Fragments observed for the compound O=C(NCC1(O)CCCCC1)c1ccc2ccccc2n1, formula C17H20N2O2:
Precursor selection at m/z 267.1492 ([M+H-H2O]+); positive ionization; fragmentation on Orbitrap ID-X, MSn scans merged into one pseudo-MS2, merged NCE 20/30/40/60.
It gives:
146.0599 | 100
173.0711 | 86
128.0494 | 68
95.0854 | 38
67.0540 | 23
267.1497 | 19
75.0228 | 14
